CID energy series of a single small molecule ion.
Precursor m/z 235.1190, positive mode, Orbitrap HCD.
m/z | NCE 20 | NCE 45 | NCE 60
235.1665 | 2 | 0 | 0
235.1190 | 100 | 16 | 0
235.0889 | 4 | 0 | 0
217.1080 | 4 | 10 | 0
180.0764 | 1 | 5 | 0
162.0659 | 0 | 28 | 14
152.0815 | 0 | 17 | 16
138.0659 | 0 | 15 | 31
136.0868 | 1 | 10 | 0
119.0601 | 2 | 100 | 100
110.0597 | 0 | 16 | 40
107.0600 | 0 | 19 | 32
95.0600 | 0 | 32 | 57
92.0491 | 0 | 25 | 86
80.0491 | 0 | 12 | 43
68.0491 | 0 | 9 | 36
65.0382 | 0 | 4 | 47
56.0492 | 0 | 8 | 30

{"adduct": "[M+H]+", "formula": "C11H14N4O2", "smiles": "C(C)c1nccn1-c1c(C(=O)O)c(C)nn1C"}
